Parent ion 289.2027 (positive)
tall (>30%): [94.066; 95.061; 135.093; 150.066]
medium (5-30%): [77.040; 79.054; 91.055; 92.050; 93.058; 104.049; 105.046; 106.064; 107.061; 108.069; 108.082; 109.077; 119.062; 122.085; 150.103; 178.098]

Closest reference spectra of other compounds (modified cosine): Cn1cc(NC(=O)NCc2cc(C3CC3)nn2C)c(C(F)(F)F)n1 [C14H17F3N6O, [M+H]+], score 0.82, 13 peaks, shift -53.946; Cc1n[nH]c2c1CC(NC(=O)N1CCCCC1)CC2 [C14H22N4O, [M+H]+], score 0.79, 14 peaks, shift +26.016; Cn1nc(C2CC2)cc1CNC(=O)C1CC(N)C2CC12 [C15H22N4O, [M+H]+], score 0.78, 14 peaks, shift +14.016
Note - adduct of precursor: [M+H]+
What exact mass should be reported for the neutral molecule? 288.1950
Neutral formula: C16H24N4O
Inferred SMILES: Cn1nc(C2CC2)cc1CNC(=O)C1NCC12CCCC2
Which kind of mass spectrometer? Bruker timsTOF Pro 2
Energy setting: 60 eV
Collision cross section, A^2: 171.3
